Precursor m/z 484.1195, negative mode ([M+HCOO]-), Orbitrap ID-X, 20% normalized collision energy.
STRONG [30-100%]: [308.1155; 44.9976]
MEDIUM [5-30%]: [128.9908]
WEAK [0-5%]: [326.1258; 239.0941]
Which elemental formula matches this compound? C22H19ClFN5O2. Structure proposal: Cc1cccc(Cn2cnc3c(cnn3CCNC(=O)c3c(F)cccc3Cl)c2=O)c1.
